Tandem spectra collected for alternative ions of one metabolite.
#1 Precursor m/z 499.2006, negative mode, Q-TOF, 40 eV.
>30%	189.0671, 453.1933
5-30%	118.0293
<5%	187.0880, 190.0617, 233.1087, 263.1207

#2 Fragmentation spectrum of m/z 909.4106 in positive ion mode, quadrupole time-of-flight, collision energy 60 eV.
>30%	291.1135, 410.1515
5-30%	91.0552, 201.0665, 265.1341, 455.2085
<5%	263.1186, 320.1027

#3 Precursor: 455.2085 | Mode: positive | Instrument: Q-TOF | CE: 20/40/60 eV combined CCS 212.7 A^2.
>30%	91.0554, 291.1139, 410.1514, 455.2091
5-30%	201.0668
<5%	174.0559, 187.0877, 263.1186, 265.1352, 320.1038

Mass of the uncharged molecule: 454.2024 from 499.2006 as [M+HCOO]-, 454.2017 from 909.4106 as [2M+H]+, 454.2012 from 455.2085 as [M+H]+.
Candidate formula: C27H26N4O3. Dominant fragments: from the [2M+H]+ precursor, 455.2085 C27H27N4O3+, 410.1515 C25H20N3O3+, 291.1135 C18H15N2O2+, 201.0665 C11H9N2O2+, 91.0552 C7H7+. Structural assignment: CCNC(=O)c1cccc(NC(=O)c2cn(Cc3ccccc3)nc2-c2cccc(OC)c2)c1.
